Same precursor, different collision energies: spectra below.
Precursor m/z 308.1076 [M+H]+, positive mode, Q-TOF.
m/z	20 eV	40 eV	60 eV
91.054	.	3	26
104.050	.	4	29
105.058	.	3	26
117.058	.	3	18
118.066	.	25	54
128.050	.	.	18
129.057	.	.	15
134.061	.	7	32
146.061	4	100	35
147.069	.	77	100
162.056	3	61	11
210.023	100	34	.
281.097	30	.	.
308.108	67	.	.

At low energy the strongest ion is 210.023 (C9H8NO3S+), but at high energy 147.069 (C9H9NO+) outgrows it.
1. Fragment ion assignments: 281.097 C13H17N2O3S+; 210.023 C9H8NO3S+; 147.069 C9H9NO+; 146.061 C9H8NO+; 134.061 C8H8NO+; 128.050 C9H6N+; 118.066 C8H8N+; 117.058 C8H7N+
2. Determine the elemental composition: C14H17N3O3S
3. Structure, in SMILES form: CC(C)N(CC#N)S(=O)(=O)c1ccc2c(c1)CCC(=O)N2
